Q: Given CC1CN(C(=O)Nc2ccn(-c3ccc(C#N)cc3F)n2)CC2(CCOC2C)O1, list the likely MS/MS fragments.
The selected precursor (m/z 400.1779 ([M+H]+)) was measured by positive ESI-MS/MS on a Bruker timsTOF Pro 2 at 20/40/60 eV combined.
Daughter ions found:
70.066	6
88.077	14
97.065	65
110.097	3
128.108	11
147.036	3
154.123	5
172.134	17
203.073	7
229.053	44
286.111	16
304.121	8
316.121	3
400.179	100
CCS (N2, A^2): 203.0
